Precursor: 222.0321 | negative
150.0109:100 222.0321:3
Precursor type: [M-H]-. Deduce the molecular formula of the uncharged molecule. C11H10ClNO2. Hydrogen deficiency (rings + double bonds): 7. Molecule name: 3-(6-chloro-1H-indol-1-yl)propanoic acid. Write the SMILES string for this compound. O=C(O)CCn1ccc2ccc(Cl)cc21. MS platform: Orbitrap ID-X. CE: NCE 20.
